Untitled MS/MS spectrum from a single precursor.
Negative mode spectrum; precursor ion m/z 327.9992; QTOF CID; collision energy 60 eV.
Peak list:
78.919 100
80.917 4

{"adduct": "[M-H]-", "formula": "C13H13BrFNO3", "name": "1-(3-bromo-5-fluorobenzoyl)piperidine-2-carboxylic acid", "smiles": "C1CCN(C(=O)c2cc(F)cc(Br)c2)C(C(=O)O)C1"}
